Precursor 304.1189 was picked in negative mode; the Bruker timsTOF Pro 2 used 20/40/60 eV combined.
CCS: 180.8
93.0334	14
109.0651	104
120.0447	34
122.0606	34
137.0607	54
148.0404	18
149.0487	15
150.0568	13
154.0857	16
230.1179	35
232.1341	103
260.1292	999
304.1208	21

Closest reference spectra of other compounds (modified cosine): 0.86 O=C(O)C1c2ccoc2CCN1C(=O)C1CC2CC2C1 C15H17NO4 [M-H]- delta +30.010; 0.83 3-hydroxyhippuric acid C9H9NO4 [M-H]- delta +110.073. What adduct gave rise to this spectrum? [M-H]-. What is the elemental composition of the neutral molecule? C16H19NO5. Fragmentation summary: 260.1292 C15H18NO3-, 232.1341 C14H18NO2-, 109.0651 C7H9O-. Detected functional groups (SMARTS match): carboxylic acid, amide, furan. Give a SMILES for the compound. O=C(O)C1c2ccoc2CCN1C(=O)C1OCC2CCCC21.
